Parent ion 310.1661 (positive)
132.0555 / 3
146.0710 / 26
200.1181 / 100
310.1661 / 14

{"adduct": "[M+H]+", "neutral_mass": "309.1590", "formula": "C17H19N5O", "precursor_ion": "C17H20N5O+", "fragments": "200.1181 C12H14N3+; 146.0710 C8H8N3+; 132.0555 C7H6N3+", "smiles": "Cc1cnc(OCC2CCCN(c3ccc(C#N)cn3)C2)nc1", "instrument": "Orbitrap ID-X", "collision_energy": "NCE 30"}
